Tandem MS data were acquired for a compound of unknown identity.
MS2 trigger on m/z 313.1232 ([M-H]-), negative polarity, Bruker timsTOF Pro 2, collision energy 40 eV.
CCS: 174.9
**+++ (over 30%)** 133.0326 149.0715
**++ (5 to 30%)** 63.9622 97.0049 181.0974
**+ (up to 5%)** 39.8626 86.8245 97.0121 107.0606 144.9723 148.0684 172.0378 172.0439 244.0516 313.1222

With [M-H]- as the ion type, we get M = 313.1232 + 1.0073 = 314.1305.
Formula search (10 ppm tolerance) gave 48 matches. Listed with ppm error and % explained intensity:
C12H16F2N6O2 +0.6 ppm, 87%
C13H20FN4O2P -1.0 ppm, 89%
C14H22N2O4S +1.4 ppm, 97%
C14H20ClFN4O -1.6 ppm, 88%
m/z 63.9622 fits O2S- from C14H22N2O4S but has no sub-formula in C13H20FN4O2P.
Top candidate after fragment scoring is C14H22N2O4S at +1.4 ppm with RDBE 5.
What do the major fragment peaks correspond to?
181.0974 C9H13N2O2-, loss of C5H8O2S
149.0715 C8H9N2O-, loss of C6H12O3S
144.9723 C3HN2O3S-, loss of C11H20O
133.0326 C5H9O2S-, loss of C9H12N2O2
63.9622 O2S-, loss of C14H21N2O2
Substructures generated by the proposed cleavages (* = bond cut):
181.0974 *Cc1nc(C2(OC)CCCC2)no1
149.0715 *Cc1nc(C2(*)CCCC2)no1
144.9723 *c1noc(CS(*)(=O)=O)n1
133.0326 *S(=O)(=O)C1CCCC1
Structure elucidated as COC1(c2noc(CS(=O)(=O)C3CCCC3)n2)CCCC1; its formula is C14H22N2O4S.
